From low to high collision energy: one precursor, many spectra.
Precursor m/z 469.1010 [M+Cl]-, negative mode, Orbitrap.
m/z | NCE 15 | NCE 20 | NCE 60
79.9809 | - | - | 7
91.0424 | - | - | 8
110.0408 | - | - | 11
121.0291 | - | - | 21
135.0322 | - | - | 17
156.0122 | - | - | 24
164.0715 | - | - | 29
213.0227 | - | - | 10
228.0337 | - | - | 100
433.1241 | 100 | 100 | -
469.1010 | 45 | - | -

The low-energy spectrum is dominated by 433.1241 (C21H22FN2O5S-), the high-energy spectrum by 228.0337 (C9H10NO4S-).
fragments: 433.1241 C21H22FN2O5S-, 228.0337 C9H10NO4S-, 213.0227 C9H9O4S-, 156.0122 C6H6NO2S-, 121.0291 C7H5O2-, 110.0408 C6H5FN-
formula: C21H23FN2O5S
smiles: CCOC(=O)c1cccc(S(=O)(=O)N2CCC(C(=O)Nc3ccc(F)cc3)CC2)c1
